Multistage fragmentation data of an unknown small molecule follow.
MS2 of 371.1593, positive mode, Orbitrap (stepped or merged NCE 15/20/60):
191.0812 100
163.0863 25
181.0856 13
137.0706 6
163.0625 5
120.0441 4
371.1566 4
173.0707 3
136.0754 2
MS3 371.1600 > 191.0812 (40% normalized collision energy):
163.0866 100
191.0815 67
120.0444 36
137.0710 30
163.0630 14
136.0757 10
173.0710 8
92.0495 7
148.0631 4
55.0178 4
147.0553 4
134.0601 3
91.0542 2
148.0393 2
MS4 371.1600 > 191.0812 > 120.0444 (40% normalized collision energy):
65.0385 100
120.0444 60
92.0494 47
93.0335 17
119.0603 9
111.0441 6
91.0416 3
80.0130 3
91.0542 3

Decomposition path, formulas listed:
C20H23N2O5+ -(C10H12O3)-> C10H11N2O2+ -(C3H5NO)-> C7H6NO+
Which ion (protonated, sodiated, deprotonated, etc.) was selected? [M+H]+. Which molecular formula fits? C20H22N2O5. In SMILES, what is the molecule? COc1ccc(C(=O)CCNc2ccc3c(c2)OC(C)C(=O)N3)cc1OC.
